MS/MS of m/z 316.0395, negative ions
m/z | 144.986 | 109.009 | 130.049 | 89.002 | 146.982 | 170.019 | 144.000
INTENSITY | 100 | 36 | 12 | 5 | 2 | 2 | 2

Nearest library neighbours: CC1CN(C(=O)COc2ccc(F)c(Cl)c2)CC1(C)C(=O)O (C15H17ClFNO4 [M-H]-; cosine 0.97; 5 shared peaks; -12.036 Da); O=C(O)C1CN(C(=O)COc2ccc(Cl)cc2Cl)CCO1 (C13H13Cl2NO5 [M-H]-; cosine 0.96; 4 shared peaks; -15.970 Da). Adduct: [M-H]-. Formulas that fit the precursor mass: C13H13ClFNO5 (+0.5 ppm), C9H18Cl2N3O3P (+1.6 ppm), C11H18ClF2NOS2 (-5.9 ppm); 72 CHNOPSFCl formulas within 10 ppm. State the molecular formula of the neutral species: C13H13ClFNO5. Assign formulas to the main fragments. 144.986 C6H3ClFO-, 130.049 C5H8NO3-, 109.009 C6H2FO-. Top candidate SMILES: O=C(O)C1CN(C(=O)COc2ccc(F)c(Cl)c2)CCO1. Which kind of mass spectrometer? Bruker timsTOF Pro 2. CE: 60 eV. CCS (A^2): 166.5.
